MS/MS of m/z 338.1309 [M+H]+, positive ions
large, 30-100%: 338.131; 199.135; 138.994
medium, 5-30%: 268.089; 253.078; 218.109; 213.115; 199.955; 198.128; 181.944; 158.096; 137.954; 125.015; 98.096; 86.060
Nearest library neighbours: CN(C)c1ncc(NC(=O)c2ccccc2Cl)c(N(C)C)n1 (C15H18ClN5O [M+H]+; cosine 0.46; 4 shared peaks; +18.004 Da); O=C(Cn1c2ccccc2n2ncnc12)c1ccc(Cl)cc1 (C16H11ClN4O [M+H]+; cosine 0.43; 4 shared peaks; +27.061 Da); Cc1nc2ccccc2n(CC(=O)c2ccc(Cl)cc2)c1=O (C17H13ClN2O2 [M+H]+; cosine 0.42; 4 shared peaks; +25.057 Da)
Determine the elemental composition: C21H20ClNO
Molecular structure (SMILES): O=C(C1=C(N2CCCC2)CCc2ccccc21)c1ccccc1Cl
MS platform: Orbitrap ID-X
Collision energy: NCE 30
